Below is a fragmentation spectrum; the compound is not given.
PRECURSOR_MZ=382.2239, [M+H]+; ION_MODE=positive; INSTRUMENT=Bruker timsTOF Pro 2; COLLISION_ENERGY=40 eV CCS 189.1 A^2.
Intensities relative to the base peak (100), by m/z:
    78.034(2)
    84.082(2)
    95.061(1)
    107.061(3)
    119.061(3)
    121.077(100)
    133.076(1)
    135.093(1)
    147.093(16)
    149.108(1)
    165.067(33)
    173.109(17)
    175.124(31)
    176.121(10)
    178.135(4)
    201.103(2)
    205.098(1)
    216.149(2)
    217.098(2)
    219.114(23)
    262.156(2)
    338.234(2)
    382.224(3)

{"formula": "C21H27N5O2", "smiles": "O=C(O)c1cccc(N2CCCC(CN3CCN(c4ccccn4)CC3)C2)n1"}
